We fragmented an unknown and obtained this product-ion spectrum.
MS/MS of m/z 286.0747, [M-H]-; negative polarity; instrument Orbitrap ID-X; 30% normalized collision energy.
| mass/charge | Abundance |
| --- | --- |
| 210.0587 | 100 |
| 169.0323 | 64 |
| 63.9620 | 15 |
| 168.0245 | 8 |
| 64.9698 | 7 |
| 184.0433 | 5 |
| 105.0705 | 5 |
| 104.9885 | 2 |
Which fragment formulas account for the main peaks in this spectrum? 210.0587 C10H12NO2S-, 169.0323 C8H9O2S-, 63.9620 O2S-
What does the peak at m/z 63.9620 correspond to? O2S-
Proposed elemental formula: C12H17NO5S
Double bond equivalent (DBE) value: 5
Groups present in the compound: carboxylic acid, methoxy, sulfonamide, benzene ring
Annotated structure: COCC(NS(=O)(=O)c1ccc(C)cc1C)C(=O)O
